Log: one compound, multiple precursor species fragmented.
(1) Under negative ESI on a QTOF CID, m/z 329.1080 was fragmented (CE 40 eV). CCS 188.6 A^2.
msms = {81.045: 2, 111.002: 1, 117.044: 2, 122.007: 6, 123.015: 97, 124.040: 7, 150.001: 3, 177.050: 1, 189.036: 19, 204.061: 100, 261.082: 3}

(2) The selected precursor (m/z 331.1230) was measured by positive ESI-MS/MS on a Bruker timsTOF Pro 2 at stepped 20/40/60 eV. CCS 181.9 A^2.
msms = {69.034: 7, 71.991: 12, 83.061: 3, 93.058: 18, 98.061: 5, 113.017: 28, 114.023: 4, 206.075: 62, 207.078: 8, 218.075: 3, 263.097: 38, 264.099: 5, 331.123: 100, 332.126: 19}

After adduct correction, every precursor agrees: 330.1153 from 329.1080 as [M-H]-, 330.1157 from 331.1230 as [M+H]+.
Formula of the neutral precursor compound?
C16H18N4O2S
Formula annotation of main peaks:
from the [M+H]+ precursor, 263.097 C12H15N4OS+, 206.075 C10H12N3S+, 113.017 C4H5N2S+, 93.058 C6H7N+, 69.034 C4H5O+
Putative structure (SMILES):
Cn1ccnc1Sc1ccc(NC(=O)CNC(=O)C2CC2)cc1
